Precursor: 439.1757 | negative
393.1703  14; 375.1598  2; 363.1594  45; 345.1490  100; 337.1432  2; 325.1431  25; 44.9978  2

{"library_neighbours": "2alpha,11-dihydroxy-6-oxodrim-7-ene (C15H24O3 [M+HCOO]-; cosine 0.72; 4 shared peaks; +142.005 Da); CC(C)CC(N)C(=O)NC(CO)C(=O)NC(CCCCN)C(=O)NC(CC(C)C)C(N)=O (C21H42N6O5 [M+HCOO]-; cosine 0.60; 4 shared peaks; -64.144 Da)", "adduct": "[M+HCOO]-", "candidate_formulas": "C16H30N2O7S (+0.3 ppm), C16H28ClFN4O4 (-2.1 ppm), C13H28F2N2O9 (+3.1 ppm), C21H27FO6 (-4.2 ppm), C12H24ClFN10O2 (+4.7 ppm); 53 CHNOPSFCl formulas within 5 ppm", "formula": "C21H27FO6", "precursor_ion": "C22H28FO8-", "neutral_losses": "CH2O2 (formic acid from the adduct) to 393.1703", "groups": "ketone, alcohol, steroid-type tetracycle", "smiles": "CC12C=CC(=O)C=C1CCC1C3CC(O)C(O)(C(=O)CO)C3(C)CC(O)C12F", "name": "triamcinolone", "instrument": "Orbitrap ID-X", "collision_energy": "NCE 20"}
